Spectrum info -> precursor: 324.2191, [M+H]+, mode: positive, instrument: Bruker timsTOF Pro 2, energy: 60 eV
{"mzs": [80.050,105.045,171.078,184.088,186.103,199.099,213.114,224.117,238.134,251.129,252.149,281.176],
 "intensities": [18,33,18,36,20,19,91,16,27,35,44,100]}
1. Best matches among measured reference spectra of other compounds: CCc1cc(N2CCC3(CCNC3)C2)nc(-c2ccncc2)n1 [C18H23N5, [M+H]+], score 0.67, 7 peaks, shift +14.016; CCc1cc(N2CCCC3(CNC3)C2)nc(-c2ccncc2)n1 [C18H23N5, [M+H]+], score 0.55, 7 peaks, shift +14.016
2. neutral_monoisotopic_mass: 323.2110
3. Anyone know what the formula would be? C19H25N5
4. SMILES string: CCc1cc(N2CCC3(CCC3N)CC2)nc(-c2ccncc2)n1
5. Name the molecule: 7-[6-ethyl-2-(pyridin-4-yl)pyrimidin-4-yl]-7-azaspiro[3.5]nonan-1-amine
